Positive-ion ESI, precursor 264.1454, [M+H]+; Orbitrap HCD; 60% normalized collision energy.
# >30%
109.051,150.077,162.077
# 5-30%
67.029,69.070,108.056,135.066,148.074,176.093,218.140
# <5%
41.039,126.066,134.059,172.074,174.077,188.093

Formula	C12H17N5O2
Smiles	n1cnc2nc(C)cc(NC(CCCC)C(=O)O)n12
